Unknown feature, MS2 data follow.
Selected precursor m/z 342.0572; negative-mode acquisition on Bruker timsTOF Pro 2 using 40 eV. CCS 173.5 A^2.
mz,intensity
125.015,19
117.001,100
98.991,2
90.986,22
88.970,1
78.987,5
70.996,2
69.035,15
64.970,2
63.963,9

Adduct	[M-H]-
Neutral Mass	343.0645
Formula	C15H18ClNO4S
Rdbe	7
Groups	carboxylic acid; tertiary amine; benzene ring; aryl chloride
Smiles	O=S1(=O)CCC(N(CC=C)Cc2c(Cl)cccc2C(=O)O)C1
